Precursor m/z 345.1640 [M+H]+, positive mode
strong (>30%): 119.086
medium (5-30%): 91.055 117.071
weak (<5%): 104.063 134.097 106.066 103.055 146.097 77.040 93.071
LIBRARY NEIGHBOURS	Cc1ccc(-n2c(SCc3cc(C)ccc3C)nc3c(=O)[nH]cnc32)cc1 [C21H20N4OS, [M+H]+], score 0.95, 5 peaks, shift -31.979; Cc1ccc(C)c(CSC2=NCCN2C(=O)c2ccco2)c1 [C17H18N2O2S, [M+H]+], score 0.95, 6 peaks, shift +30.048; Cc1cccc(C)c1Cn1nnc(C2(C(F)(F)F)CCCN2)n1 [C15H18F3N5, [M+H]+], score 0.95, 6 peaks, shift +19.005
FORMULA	C19H24N2O2S
DIAGNOSTIC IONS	91.055 = benzyl/tropylium
SMILES	CCc1ccc(CS(=O)(=O)NCC2(c3ccccn3)CCC2)cc1
INSTRUMENT	Bruker timsTOF Pro 2
COLLISION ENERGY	40 eV
CCS	180.6
